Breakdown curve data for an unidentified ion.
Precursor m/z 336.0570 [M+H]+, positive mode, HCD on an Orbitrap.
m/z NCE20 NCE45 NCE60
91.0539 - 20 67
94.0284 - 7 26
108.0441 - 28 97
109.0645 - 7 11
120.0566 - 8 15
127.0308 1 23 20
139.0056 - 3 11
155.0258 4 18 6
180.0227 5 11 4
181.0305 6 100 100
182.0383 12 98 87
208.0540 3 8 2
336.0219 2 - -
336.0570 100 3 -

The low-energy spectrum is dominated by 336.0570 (C15H15ClN3O2S+), the high-energy spectrum by 181.0305 (C7H7N3OS+).
FORMULA	C15H14ClN3O2S
SMILES	Cn1c(SCCOc2ccc(Cl)cc2)nnc1-c1ccco1
